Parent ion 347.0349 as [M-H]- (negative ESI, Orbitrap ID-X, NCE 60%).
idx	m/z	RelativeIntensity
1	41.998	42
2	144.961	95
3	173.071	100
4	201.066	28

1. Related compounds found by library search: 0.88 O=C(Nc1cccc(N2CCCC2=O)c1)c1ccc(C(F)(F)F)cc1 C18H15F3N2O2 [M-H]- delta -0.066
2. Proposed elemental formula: C17H14Cl2N2O2
3. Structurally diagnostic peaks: 41.998 = cyanate
4. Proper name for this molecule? 3,4-dichloro-N-[4-(2-oxo-1-pyrrolidinyl)phenyl]benzamide
5. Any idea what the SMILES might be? O=C(Nc1ccc(N2CCCC2=O)cc1)c1ccc(Cl)c(Cl)c1
